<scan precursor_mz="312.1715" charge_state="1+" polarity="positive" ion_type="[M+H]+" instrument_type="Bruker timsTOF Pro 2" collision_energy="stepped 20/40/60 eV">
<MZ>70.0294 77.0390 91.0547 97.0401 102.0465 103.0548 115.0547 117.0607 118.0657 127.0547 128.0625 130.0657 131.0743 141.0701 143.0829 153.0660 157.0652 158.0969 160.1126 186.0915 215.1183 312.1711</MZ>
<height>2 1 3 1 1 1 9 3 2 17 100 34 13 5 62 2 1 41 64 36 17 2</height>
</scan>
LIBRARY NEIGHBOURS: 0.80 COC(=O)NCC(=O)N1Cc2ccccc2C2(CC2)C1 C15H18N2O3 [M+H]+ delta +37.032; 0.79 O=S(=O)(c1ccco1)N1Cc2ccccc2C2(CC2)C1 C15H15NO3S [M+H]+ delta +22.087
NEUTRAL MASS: 311.1634
CANDIDATE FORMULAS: C15H22FN3O3 (-1.0 ppm), C18H21N3O2 (+2.7 ppm), C8H22FN9OS (-3.2 ppm); 25 CHNOPSFCl formulas within 10 ppm
FORMULA: C18H21N3O2
DIAGNOSTIC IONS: 91.0547 = benzyl/tropylium
RDBE: 10
GROUPS: urea; benzene ring
NAME: N-(3-ethyl-5-methyl-1,2-oxazol-4-yl)-2',3'-dihydro-1'H-spiro[cyclopropane-1,4'-isoquinoline]-2'-carboxamide
SMILES: C(C)c1noc(C)c1NC(=O)N1Cc2ccccc2C2(CC2)C1
